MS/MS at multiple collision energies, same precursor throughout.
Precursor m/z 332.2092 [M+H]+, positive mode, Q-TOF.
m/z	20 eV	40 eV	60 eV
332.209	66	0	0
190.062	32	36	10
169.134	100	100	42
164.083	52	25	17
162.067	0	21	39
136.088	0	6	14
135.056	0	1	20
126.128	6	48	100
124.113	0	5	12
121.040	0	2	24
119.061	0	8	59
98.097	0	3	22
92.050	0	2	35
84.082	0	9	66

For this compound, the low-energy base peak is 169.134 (C9H17N2O+) and the high-energy base peak is 126.128 (C8H16N+).
Q: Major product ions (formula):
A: 190.062 C9H8N3O2+, 169.134 C9H17N2O+, 164.083 C8H10N3O+, 162.067 C8H8N3O+, 136.088 C7H10N3+, 135.056 C7H7N2O+, 126.128 C8H16N+, 124.113 C8H14N+
Q: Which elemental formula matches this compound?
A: C17H25N5O2
Q: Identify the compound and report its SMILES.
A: CCCN1CCC(NC(=O)Nc2cc(-c3ccco3)nn2C)CC1
